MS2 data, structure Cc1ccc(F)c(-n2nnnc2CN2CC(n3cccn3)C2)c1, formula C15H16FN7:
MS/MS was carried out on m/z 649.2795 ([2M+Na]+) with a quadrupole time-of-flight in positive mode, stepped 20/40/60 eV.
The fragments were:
68.0497 7 C4H6N+
136.0873 11 C7H10N3+
158.0699 3 C7H9N3Na+
336.1347 100 C15H16FN7Na+
CCS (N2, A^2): 247.6
